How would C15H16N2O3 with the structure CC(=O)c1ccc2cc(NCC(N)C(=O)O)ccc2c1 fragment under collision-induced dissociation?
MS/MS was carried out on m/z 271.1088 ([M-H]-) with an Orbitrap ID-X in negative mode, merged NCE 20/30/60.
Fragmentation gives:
strong (>30%): 184.076 271.108 141.058
medium (5-30%): 142.066 74.024
